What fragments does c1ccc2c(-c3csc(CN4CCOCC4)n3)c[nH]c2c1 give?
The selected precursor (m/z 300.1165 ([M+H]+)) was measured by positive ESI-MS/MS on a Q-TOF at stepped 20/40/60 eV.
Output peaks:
[
100.076 : 510 (C5H10NO+)
129.058 : 149
172.022 : 74
173.030 : 696
186.038 : 60
213.048 : 999 (C12H9N2S+)
215.046 : 67
300.117 : 157 (C16H18N3OS+)
]
